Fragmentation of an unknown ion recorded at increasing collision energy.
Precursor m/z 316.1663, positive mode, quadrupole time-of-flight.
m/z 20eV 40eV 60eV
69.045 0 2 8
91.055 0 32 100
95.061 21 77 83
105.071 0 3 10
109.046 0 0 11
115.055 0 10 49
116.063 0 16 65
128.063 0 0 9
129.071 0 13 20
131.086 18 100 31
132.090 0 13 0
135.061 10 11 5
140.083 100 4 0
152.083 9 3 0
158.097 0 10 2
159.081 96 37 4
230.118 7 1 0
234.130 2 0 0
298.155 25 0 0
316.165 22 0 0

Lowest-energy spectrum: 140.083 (C6H10N3O+) on top. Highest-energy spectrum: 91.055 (C7H7+) on top.
What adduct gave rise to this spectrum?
[M+H]+
Molecular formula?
C17H21N3O3
Structure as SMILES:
Cc1cccc(CC(CNC(=O)C(C)n2cccn2)C(=O)O)c1
